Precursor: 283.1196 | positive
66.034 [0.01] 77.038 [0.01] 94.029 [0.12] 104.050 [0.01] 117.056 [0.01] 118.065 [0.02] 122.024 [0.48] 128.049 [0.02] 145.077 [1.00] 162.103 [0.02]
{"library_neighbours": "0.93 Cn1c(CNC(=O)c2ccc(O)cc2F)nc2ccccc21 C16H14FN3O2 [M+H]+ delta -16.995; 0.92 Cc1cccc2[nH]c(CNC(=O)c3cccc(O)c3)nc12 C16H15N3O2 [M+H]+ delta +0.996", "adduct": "[M+H]+", "candidate_formulas": "C12H15FN4O3 (-1.8 ppm), C15H14N4O2 (+2.3 ppm), C9H16F2N4O4 (-5.8 ppm); 25 CHNOPSFCl formulas within 10 ppm", "formula": "C15H14N4O2", "fragments": "145.077 C9H9N2+, 122.024 C6H4NO2+, 94.029 C5H4NO+", "groups": "amide, benzene ring, pyridine, imidazole", "smiles": "Cn1c(CNC(=O)c2ccc(O)nc2)nc2ccccc21", "instrument": "Bruker timsTOF Pro 2", "collision_energy": "40 eV", "ccs": "168.3"}
